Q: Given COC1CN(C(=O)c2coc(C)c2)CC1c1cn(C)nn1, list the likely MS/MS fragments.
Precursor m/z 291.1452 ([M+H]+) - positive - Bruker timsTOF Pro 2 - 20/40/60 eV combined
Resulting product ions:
81.0335 79 C5H5O+
94.0654 24 C6H8N+
109.0289 999 C6H5O2+
111.0683 26
126.0918 106 C7H12NO+
209.1031 21 C9H13N4O2+
231.1135 28
291.1459 256 C14H19N4O3+
